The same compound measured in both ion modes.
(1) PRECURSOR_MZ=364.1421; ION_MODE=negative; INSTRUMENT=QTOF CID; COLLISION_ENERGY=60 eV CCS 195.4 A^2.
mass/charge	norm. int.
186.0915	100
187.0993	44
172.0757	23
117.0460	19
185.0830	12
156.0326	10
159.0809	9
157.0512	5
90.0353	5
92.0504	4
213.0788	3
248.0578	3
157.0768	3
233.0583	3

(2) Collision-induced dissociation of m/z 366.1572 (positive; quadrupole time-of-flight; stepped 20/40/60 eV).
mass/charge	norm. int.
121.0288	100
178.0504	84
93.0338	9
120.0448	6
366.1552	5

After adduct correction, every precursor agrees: 365.1494 from 364.1421 as [M-H]-, 365.1499 from 366.1572 as [M+H]+.
1. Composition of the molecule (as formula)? C19H19N5O3
2. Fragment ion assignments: from the [M-H]- precursor, 187.0993 C10H11N4-; 186.0915 C12H12NO-; 185.0830 C10H9N4-; 157.0512 C8H5N4-; 90.0353 C6H4N-
3. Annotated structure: CCc1n[nH]c(-c2ccccc2NC(=O)c2ccc(OCC(N)=O)cc2)n1
